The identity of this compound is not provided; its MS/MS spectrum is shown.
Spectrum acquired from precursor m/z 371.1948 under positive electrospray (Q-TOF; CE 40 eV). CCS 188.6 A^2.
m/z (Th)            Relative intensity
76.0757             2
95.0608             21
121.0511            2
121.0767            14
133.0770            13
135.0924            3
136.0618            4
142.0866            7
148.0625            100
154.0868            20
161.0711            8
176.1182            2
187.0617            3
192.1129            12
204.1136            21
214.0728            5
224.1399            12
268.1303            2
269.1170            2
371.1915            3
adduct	[M+H]+
formula	C17H22N8O2
smiles	COCCN1C(=O)CC(CNc2ncnc3[nH]ncc23)C1c1cnn(C)c1
